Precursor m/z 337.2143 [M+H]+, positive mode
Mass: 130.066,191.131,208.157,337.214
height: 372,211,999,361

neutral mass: 336.2062
formula: C19H24N6
fragments: 208.157 C10H18N5+, 191.131 C10H15N4+, 130.066 C9H8N+
rdbe: 11
smiles: CNc1cc(N2CCCC2CNCc2ccc3[nH]ccc3c2)ncn1
instrument: Bruker timsTOF Pro 2
collision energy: 20 eV
ccs: 182.9
